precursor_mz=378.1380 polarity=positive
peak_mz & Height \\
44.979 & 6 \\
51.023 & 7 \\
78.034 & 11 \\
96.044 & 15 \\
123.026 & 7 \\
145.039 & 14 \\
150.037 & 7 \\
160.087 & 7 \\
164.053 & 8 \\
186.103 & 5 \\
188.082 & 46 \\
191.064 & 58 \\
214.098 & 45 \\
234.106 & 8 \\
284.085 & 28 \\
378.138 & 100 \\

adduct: [M+H]+
formula: C20H19N5OS
precursor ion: C20H20N5OS+
fragments: 214.098 C12H12N3O+, 191.064 C10H11N2S+, 188.082 C10H10N3O+
smiles: c1cc(C)c2nc(N3CCN(c4cc(=O)n5ccccc5n4)CC3)sc2c1
instrument: Orbitrap ID-X, MSn scans merged into one pseudo-MS2
collision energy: NCE 20/40/45/60 merged
